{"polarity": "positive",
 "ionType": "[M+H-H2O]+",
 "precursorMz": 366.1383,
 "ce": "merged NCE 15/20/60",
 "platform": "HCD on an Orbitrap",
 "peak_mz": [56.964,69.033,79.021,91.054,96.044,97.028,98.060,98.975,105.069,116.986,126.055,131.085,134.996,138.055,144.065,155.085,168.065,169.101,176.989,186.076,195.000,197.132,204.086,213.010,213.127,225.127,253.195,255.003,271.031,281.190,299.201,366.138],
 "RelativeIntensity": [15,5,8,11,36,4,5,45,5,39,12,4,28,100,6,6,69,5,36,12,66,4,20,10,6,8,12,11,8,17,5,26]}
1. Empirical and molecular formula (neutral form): C14H25NO11
2. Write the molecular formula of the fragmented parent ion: C14H24NO10+
3. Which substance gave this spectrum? N-acetyllactosamine
4. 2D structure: CC(=O)NC1C(O)OC(CO)C(OC2OC(CO)C(O)C(O)C2O)C1O
